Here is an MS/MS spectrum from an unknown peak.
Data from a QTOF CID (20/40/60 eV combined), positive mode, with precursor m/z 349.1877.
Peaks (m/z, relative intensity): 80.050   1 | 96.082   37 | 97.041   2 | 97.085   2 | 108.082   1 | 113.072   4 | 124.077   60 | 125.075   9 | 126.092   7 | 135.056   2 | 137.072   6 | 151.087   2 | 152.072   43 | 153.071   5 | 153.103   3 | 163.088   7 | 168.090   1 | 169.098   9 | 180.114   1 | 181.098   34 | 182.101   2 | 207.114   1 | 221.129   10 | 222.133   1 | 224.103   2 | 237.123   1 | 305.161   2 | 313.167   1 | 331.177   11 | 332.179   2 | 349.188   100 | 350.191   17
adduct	[M+H]+
formula	C17H24N4O4
smiles	CCCc1nc(C)c(C(=O)NC2COCC2Oc2cnn(CC)c2)o1
